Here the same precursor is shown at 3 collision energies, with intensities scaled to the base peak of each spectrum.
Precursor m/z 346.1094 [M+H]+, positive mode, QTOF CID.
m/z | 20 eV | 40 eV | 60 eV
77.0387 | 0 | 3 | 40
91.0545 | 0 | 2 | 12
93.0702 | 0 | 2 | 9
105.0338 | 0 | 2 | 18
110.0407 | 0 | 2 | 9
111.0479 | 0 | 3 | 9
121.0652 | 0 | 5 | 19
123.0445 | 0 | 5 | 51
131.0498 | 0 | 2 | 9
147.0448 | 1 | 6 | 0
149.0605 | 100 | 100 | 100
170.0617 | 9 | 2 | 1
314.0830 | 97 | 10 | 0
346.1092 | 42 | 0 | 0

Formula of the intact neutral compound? C18H16FNO5
Annotation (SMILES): COC(=O)c1cc(NC(=O)Cc2ccc3c(c2)OCCO3)ccc1F
